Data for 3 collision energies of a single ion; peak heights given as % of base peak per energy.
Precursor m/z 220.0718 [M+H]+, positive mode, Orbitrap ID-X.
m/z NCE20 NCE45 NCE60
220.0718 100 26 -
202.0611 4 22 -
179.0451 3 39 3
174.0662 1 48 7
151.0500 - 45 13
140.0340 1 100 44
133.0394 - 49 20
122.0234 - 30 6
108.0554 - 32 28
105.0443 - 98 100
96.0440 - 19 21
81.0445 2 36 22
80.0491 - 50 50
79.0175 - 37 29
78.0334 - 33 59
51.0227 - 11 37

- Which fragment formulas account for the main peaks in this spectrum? 202.0611 C10H8N3O2+; 174.0662 C9H8N3O+; 140.0340 C6H6NO3+; 122.0234 C6H4NO2+; 96.0440 C5H6NO+; 81.0445 C4H5N2+; 80.0491 C5H6N+; 79.0175 C5H3O+
- What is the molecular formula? C10H9N3O3
- Structure, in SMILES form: Cn1cc(-n2cc(C(=O)O)ccc2=O)cn1
